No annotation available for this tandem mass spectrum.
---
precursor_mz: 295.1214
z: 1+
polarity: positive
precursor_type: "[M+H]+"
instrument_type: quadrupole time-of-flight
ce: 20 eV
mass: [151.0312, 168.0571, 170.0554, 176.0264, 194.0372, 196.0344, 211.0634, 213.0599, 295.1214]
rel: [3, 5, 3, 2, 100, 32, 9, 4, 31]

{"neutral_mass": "294.1135", "precursor_ion": "C15H20ClN2O2+", "fragments": "211.0634 C10H12ClN2O+, 194.0372 C10H9ClNO+, 168.0571 C9H11ClN+, 151.0312 C9H8Cl+", "formula": "C15H19ClN2O2", "rdbe": "7", "groups": "urea; benzene ring; aryl chloride", "smiles": "O=C(NC1CCOCC1)N1CCc2ccc(Cl)cc2C1"}
